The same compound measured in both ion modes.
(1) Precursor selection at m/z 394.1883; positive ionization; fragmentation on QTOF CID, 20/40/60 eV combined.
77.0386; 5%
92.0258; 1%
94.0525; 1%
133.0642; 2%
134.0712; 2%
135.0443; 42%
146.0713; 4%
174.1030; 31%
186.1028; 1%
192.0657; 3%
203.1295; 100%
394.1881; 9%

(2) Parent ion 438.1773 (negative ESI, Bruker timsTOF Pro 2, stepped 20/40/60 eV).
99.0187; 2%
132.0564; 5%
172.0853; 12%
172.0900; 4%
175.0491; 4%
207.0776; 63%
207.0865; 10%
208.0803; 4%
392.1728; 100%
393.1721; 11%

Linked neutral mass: 393.1810 from 394.1883 as [M+H]+, 393.1791 from 438.1773 as [M+HCOO]-
{"formula": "C21H23N5O3", "fragments": "from the [M+HCOO]- precursor, 392.1728 C21H22N5O3-, 207.0776 C10H11N2O3-, 172.0900 C10H10N3-, 132.0564 C7H6N3-", "smiles": "COc1ccccc1C(=O)NCC(=O)N1CCCC(c2nnc3ccccn23)C1"}
